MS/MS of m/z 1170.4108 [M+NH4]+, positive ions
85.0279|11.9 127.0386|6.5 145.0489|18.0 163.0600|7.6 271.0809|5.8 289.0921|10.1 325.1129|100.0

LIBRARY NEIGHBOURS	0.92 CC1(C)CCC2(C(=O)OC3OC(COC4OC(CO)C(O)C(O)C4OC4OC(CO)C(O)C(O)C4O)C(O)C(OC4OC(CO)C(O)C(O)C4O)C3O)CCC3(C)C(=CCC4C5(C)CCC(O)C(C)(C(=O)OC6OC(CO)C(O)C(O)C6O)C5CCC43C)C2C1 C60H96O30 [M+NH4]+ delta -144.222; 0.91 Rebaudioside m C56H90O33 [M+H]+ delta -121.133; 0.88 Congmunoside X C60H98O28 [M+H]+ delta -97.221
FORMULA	C42H72O36
FRAGMENTS	325.1129 C12H21O10+, 289.0921 C12H17O8+, 163.0600 C6H11O5+, 145.0489 C6H9O4+, 85.0279 C4H5O2+
CLASS	Organic oxygen compounds / Organooxygen compounds
SMILES	OCC1OC(OC2(COC3(COC4(COC5(COC6(COC7(CO)OC(CO)C(O)C7O)OC(CO)C(O)C6O)OC(CO)C(O)C5O)OC(CO)C(O)C4O)OC(CO)C(O)C3O)OC(CO)C(O)C2O)C(O)C(O)C1O
NAME	1-Kestoheptaose
INSTRUMENT	Orbitrap ID-X
COLLISION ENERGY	NCE 15/20/60 merged
